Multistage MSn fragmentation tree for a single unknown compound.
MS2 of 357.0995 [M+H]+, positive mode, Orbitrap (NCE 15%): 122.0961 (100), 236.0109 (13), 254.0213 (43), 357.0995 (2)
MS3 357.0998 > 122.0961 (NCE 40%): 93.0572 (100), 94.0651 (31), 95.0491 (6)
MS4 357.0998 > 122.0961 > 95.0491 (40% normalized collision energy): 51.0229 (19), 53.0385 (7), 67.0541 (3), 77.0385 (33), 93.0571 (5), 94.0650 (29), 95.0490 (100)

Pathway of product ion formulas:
C19H18ClN2O3+ -(C11H6ClNO3)-> C8H12N+
1. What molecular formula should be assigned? C19H17ClN2O3
2. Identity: Laquinimod
3. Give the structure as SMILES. CCN(C(=O)c1c(O)c2c(Cl)cccc2n(C)c1=O)c1ccccc1
